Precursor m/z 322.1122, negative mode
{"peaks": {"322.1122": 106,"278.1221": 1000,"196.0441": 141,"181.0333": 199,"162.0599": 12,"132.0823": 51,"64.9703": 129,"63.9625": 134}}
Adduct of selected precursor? [M-H]-. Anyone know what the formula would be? C16H21NO4S. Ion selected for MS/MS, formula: C16H20NO4S-. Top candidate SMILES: O=C(O)CC1CCCCN1S(=O)(=O)c1ccc2c(c1)CCC2. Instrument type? Orbitrap ID-X. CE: NCE 20/30/60 merged.
